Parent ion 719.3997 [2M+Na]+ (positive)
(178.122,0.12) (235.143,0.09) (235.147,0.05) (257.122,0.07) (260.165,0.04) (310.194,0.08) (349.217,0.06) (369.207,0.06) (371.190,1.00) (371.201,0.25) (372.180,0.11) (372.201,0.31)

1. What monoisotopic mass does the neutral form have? 348.2049
2. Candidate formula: C19H28N2O4
3. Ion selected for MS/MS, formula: C38H56N4NaO8+
4. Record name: 2-{[4-(hydroxymethyl)oxan-4-yl]amino}-1-[2-(3-methoxyphenyl)pyrrolidin-1-yl]ethan-1-one
5. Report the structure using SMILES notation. COc1cccc(C2CCCN2C(=O)CNC2(CO)CCOCC2)c1
6. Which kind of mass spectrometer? Bruker timsTOF Pro 2
7. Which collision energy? 60 eV
8. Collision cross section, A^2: 263.4
